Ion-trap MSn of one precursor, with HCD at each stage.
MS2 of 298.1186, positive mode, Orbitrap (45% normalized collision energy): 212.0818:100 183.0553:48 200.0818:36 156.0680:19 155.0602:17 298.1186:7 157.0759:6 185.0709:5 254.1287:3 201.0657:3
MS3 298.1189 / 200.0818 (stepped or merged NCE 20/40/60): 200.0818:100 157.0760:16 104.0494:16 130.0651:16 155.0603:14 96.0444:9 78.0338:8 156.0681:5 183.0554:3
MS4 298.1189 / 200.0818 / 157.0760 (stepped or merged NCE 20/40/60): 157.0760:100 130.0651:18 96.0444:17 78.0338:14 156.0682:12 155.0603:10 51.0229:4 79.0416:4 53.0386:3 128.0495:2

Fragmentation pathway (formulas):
C16H16N3O3+, minus C5H6O2 gives C11H10N3O+, minus CHNO gives C10H9N2+
Precursor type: [M+H]+. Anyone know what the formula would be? C16H15N3O3. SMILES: c1(-c2ccc(C(=O)NCC3(C(=O)O)CC3)cn2)ccccn1.
